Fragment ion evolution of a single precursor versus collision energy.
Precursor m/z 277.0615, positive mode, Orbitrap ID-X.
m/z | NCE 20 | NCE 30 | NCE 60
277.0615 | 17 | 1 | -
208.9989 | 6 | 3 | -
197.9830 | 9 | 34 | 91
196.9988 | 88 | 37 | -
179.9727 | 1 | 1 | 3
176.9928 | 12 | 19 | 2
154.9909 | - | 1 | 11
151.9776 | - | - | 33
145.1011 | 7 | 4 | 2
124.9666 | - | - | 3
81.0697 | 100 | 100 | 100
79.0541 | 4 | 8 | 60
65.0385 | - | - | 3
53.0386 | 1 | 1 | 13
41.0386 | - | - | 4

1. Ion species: [M+H-H2O]+
2. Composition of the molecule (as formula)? C11H13F3N2O2S
3. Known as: N-[(1-hydroxycyclopentyl)methyl]-5-(trifluoromethyl)-1,3-thiazole-4-carboxamide
4. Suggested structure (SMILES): O=C(NCC1(O)CCCC1)c1ncsc1C(F)(F)F
